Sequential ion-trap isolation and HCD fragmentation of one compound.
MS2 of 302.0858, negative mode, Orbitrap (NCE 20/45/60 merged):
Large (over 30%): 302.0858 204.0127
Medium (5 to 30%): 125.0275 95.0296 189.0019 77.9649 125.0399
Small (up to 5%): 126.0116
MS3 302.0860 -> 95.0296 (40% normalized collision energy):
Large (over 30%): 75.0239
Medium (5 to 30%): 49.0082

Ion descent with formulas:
C13H17FNO4S- -(C7H13NO4S)-> C6H4F-
Adduct: [M-H]-
Formula: C13H18FNO4S
Smiles: COc1ccc(F)cc1S(=O)(=O)NCC1(O)CCCC1
